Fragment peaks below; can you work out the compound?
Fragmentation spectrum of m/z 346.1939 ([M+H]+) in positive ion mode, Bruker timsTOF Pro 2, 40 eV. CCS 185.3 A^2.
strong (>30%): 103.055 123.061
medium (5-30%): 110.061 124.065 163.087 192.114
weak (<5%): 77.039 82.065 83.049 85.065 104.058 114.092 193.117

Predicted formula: C19H24FN3O2. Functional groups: methoxy; tertiary amine; benzene ring; piperidine; aryl fluoride. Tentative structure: C1CC(OC)(c2nc(C3CC3)no2)CCN1C(C)c1ccccc1F. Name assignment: 4-(3-cyclopropyl-1,2,4-oxadiazol-5-yl)-1-[1-(2-fluorophenyl)ethyl]-4-methoxypiperidine.
